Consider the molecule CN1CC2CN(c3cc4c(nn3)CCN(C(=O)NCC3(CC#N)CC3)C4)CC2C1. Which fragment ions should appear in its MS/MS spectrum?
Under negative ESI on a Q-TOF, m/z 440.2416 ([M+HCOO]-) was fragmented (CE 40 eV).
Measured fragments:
135.0554=0.38,258.1711=1.00,394.2440=0.09
